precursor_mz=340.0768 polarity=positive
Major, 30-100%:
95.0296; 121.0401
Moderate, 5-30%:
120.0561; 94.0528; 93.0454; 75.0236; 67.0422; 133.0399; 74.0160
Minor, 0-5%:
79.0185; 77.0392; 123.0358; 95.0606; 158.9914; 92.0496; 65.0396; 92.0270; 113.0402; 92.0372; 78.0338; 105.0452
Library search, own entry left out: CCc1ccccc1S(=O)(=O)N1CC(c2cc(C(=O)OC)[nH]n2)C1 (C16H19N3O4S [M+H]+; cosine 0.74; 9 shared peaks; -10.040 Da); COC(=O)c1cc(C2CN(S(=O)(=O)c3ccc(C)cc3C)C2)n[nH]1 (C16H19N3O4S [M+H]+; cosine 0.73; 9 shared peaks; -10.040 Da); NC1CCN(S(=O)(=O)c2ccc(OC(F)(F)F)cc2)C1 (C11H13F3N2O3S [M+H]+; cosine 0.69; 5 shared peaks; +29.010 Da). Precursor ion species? [M+H]+. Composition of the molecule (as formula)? C14H14FN3O4S. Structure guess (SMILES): COC(=O)c1cc(C2CN(S(=O)(=O)c3cccc(F)c3)C2)n[nH]1. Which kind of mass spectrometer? Bruker timsTOF Pro 2. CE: 60 eV. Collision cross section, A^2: 177.6.
